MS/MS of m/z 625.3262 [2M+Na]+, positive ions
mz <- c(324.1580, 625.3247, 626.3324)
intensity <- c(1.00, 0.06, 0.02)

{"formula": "C18H23NO3", "fragments": "324.1580 C18H23NNaO3+", "instrument": "Bruker timsTOF Pro 2", "collision_energy": "20 eV", "ccs": "251.7"}
